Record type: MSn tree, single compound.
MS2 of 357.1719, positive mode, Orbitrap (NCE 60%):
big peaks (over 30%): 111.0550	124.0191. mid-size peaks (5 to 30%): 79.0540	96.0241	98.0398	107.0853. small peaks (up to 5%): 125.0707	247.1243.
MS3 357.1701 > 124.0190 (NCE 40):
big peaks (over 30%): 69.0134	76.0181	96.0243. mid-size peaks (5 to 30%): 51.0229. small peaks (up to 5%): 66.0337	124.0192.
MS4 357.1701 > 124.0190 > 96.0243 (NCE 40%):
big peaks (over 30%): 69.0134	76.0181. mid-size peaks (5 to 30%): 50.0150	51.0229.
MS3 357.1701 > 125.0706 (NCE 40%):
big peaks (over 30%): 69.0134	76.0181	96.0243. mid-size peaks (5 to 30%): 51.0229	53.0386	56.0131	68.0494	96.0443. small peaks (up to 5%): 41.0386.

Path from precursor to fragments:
C19H22FN4O2+ -(C13H19N3O)-> C6H3FNO+ -(CO)-> C5H3FN+
C19H22FN4O2+ -(C13H13FN2O)-> C6H9N2O+
Question: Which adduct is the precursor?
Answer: [M+H]+
Question: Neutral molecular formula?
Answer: C19H21FN4O2
Question: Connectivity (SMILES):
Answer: Cc1cnc(OCC23CCCC2CN(C(=O)c2ccncc2F)C3)nc1
